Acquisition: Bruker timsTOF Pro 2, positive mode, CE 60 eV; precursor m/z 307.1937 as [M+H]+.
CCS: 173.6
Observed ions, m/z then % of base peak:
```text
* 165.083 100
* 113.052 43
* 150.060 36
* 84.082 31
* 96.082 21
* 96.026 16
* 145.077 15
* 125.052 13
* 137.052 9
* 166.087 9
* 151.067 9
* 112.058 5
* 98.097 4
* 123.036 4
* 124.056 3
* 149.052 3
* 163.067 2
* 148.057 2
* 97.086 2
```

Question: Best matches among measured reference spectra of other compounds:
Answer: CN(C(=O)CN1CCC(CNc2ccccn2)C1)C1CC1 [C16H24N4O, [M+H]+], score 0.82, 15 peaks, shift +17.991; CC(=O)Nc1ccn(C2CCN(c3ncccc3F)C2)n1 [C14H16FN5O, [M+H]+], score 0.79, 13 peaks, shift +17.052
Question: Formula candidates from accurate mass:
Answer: C16H23FN4O (+2.7 ppm), C16H31FS2 (+4.3 ppm), C13H27FN4OS (-8.3 ppm); 15 CHNOPSFCl formulas within 10 ppm
Question: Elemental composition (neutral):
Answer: C16H23FN4O
Question: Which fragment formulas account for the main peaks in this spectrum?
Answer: 165.083 C9H10FN2+, 150.060 C8H7FN2+, 113.052 C5H6FN2+, 96.082 C6H10N+, 84.082 C5H10N+
Question: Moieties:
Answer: amide; tertiary amine; pyridine; piperidine; pyrrolidine; aryl fluoride
Question: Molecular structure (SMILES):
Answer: O=C(CN1CCC(Nc2ncccc2F)CC1)N1CCCC1
